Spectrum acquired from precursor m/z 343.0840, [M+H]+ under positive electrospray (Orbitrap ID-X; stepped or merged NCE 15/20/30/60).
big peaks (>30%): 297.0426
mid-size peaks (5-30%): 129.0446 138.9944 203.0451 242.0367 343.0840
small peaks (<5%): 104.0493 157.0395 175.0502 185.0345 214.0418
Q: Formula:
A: C18H15ClN2O3
Q: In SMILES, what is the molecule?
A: CCOC(=O)c1c(N)c(C(=O)c2ccc(Cl)cc2)n2ccccc12
